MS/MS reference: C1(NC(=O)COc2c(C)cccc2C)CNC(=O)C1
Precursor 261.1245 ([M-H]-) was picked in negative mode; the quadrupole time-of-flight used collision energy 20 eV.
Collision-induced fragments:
121.0654 ... 100 "C8H9O-" | 178.0879 ... 57 "C10H12NO2-" | 203.1181 ... 16 "C12H15N2O-" | 261.1247 ... 11 "C14H17N2O3-" | 120.0810 ... 10 "C8H10N-" | 160.0755 ... 4 "C10H10NO-" | 179.0871 ... 3
Collision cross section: 162.2
